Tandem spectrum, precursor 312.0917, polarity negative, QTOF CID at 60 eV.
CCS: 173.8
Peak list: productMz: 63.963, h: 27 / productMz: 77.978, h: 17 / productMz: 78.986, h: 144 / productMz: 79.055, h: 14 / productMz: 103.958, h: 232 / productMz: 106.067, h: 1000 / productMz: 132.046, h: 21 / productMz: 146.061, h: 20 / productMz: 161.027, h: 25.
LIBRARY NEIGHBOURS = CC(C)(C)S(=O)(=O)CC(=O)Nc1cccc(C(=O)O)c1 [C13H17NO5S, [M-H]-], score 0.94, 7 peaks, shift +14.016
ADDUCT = [M-H]-
FORMULA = C14H19NO5S
SMILES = Cc1cc(NC(=O)CS(=O)(=O)C(C)(C)C)ccc1C(=O)O
